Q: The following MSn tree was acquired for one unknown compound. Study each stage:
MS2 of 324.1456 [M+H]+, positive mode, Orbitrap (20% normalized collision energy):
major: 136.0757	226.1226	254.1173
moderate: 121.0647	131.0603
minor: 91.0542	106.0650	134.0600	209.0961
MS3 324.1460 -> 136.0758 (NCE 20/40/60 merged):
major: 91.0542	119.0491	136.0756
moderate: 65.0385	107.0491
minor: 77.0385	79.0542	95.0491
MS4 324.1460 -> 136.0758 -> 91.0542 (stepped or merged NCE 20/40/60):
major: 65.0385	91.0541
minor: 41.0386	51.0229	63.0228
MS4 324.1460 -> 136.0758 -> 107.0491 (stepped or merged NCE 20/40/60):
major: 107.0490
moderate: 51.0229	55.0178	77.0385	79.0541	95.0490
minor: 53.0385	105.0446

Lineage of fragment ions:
C17H18N5O2+ -(C9H8N4O)-> C8H10NO+ -(CH3NO)-> C7H7+
C17H18N5O2+ -(C9H8N4O)-> C8H10NO+ -(CH3N)-> C7H7O+
What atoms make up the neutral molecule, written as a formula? C17H17N5O2
What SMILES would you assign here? O=C(NCCc1ccc(O)cc1)C(c1ccccc1)n1cnnn1
